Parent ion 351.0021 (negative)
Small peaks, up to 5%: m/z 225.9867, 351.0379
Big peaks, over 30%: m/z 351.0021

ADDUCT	[M-H]-
NEUTRAL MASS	352.0107
FORMULA	C15H13ClN2O2S2
RDBE	10
GROUPS	aniline nitrogen; sulfonamide; thioether; benzene ring; aryl chloride
SMILES	Cc1ccc2c(c1)NC(SCc1ccccc1Cl)=NS2(=O)=O
INSTRUMENT	Orbitrap ID-X
COLLISION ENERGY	20% (normalized)
